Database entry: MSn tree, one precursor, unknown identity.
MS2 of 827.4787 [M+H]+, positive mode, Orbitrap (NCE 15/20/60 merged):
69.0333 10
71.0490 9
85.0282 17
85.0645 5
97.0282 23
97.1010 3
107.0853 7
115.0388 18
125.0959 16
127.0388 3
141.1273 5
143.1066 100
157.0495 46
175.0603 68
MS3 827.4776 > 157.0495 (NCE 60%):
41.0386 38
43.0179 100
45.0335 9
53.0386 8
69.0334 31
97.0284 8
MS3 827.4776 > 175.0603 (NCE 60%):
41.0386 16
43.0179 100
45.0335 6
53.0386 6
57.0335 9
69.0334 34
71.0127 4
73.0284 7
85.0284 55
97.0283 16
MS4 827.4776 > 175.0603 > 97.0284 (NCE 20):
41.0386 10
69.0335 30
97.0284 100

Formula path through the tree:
C43H71O15+ -(C36H62O11)-> C7H9O4+
C43H71O15+ -(C36H60O10)-> C7H11O5+ -(C2H6O3)-> C5H5O2+
formula	C43H70O15
class	Steroidal glycosides
smiles	CC(=O)OC1C(OC2CCC34CC35CCC3(C)C(C6(C)CCC(C(C)(C)O)O6)C(O)CC3(C)C5CC(OC3OC(CO)C(O)C(O)C3O)C4C2(C)C)OCC(O)C1O
name	Astragaloside II
reported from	Astragalus mongholicus, Astragalus membranaceus, Astragalus oleifolius, Astragalus trigonus and 15 more
